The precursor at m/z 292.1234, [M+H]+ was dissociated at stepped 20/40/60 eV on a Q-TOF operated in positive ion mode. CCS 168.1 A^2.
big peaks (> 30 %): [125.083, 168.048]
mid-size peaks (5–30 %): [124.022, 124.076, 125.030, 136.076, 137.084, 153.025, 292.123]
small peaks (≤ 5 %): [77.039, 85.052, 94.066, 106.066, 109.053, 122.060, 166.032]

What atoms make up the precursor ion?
C13H18N5OS+
Give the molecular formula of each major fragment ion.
168.048 C8H10NOS+; 153.025 C5H5N4S+; 136.076 C8H10NO+; 125.083 C5H9N4+; 125.030 C6H7NS+; 124.076 C7H10NO+; 124.022 C6H6NS+; 77.039 C6H5+
What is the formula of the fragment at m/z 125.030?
C6H7NS+
What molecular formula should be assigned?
C13H17N5OS
Can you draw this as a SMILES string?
C=CCn1c(N)nnc1SCc1cc(OC)c(C)cn1
